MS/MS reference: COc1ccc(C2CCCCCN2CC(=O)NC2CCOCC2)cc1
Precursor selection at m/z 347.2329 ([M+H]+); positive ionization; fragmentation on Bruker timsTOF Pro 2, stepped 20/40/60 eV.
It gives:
strong (>30%): 121.065 [C8H9O+] 347.234 [C20H31N2O3+]
medium (5-30%): 145.066 [C10H9O+] 159.081 [C11H11O+] 187.113 [C13H15O+] 218.155 [C14H20NO+]
weak (<5%): 91.055 [C7H7+] 144.058 [C10H8O+]
